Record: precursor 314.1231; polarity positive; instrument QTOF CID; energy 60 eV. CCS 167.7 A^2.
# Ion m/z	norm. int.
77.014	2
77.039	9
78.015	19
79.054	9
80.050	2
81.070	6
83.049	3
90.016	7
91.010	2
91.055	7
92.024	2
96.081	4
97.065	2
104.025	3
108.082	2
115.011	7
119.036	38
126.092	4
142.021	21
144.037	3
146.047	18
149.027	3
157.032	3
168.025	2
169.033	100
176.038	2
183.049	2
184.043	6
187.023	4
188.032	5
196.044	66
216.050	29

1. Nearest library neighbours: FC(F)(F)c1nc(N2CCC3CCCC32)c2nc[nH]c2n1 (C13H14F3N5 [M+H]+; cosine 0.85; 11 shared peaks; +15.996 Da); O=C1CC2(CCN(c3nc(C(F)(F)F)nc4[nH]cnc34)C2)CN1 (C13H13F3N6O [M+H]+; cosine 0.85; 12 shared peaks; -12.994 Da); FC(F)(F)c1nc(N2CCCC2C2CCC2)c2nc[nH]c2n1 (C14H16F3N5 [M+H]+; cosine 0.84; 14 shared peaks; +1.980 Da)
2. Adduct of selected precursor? [M+H]+
3. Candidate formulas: C13H14F3N5O (+2.5 ppm), C15H20FNO3S (+3.3 ppm), C9H21FN5O2PS (+6.6 ppm); 36 CHNOPSFCl formulas within 10 ppm
4. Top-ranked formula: C13H14F3N5O
5. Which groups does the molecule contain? pyrrolidine; imidazole; pyrimidine; trifluoromethyl
6. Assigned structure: FC(F)(F)c1nc(N2CCC3(CCOC3)C2)c2nc[nH]c2n1
